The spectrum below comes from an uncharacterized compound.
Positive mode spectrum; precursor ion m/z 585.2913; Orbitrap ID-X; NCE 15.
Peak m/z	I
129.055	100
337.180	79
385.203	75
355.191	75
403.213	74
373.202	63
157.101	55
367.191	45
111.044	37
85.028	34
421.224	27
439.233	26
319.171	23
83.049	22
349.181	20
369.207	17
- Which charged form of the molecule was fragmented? [M+H]+
- Candidate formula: C29H44O12
- SMILES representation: CC1OC(OC2CC(O)C3(CO)C4C(O)CC5(C)C(C6=CC(=O)OC6)CCC5(O)C4CCC3(O)C2)C(O)C(O)C1O
- Exam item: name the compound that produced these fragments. ouabain
